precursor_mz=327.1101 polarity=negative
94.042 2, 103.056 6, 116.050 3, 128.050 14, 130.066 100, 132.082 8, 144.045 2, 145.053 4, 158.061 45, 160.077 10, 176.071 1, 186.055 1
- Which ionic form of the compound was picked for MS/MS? [M-H]-
- Molecular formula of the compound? C16H16N4O4
- Notes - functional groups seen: carboxylic acid, amide, lactam, benzene ring, pyrazole
- Molecular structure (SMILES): CN1C(=O)CC(C(=O)Nc2ccn(CC(=O)O)n2)c2ccccc21
- Which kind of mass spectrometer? Bruker timsTOF Pro 2
- Energy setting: 60 eV
- Collision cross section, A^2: 179.7
